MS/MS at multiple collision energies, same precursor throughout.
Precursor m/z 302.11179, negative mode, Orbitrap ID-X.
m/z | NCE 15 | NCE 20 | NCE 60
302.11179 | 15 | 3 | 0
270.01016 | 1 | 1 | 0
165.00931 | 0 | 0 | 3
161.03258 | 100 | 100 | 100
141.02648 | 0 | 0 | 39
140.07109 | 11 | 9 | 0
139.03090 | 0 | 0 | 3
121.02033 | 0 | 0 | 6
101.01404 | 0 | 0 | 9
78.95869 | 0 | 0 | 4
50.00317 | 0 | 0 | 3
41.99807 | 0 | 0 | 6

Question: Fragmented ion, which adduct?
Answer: [M-H]-
Question: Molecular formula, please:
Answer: C13H16F3N3O2
Question: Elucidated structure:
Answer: O=C(Nc1ccc(C(F)(F)F)nc1)NC1(CO)CCCC1
